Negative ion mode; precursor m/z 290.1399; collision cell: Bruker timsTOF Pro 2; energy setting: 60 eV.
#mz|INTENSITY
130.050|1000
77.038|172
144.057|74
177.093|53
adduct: [M-H]-
candidate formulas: C16H21NO4 (+0.4 ppm), C14H23F2NOS (+1.1 ppm), C9H21N7O2S (-1.9 ppm), C14H26FNS2 (-6.5 ppm), C14H20F3NO2 (+8.8 ppm); 17 CHNOPSFCl formulas within 10 ppm
formula: C16H21NO4
name: 4-(3-methyl-3-phenylbutanoyl)morpholine-3-carboxylic acid
smiles: CC(C)(CC(=O)N1CCOCC1C(=O)O)c1ccccc1
